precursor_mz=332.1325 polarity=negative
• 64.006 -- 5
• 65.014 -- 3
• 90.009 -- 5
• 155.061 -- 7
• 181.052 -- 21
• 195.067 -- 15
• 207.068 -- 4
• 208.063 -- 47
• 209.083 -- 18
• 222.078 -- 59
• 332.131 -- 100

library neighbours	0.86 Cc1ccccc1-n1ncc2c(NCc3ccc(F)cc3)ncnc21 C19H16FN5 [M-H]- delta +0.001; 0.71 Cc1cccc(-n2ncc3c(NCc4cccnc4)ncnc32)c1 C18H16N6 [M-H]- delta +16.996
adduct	[M-H]-
formula	C18H21ClFN3
smiles	Cc1cnn(C2CC3CCC(C2)N3Cc2c(F)cccc2Cl)c1
instrument	Orbitrap ID-X, MSn scans merged into one pseudo-MS2
collision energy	stepped or merged NCE 20/40/45/60
